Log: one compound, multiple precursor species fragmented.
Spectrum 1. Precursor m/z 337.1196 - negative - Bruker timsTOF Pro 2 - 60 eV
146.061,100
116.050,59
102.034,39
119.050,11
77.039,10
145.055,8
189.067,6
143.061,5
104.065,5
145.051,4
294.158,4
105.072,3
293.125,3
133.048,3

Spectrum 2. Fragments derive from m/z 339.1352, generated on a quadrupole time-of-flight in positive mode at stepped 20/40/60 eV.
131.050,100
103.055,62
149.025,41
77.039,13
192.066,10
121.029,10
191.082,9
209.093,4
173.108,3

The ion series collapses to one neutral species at 338.1269 from 337.1196 as [M-H]-, 338.1279 from 339.1352 as [M+H]+.
- MolecularFormula: C19H18N2O4
- Product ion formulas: from the [M-H]- precursor, 146.061 C9H8NO-, 145.055 C9H7NO-, 116.050 C8H6N-, 102.034 C7H4N-, 77.039 C6H5-
- Proposed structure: OC(=O)c1ccc(C(=O)N2CCNC(=O)CC2c2ccccc2)cc1
